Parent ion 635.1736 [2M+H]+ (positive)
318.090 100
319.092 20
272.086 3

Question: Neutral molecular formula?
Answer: C17H16ClNO3
Question: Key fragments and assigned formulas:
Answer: 318.090 C17H17ClNO3+, 272.086 C16H15ClNO+
Question: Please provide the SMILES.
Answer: Cc1cc(Cl)c(C(=O)Nc2cccc(CC(=O)O)c2)cc1C
Question: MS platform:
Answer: Bruker timsTOF Pro 2
Question: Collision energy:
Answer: 20 eV
Question: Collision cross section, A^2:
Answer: 239.2
